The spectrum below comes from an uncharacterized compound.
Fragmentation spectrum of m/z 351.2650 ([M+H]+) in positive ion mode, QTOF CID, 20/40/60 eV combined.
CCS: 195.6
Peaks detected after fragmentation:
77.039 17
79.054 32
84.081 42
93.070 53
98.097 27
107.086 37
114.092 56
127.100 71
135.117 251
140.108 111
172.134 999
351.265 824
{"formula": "C20H34N2O3", "groups": "amide, methoxy, tertiary amine, morpholine", "smiles": "COCC1CN(C(C)C(=O)NC23CC4CC(CC(C4)C2)C3)CC(C)O1"}
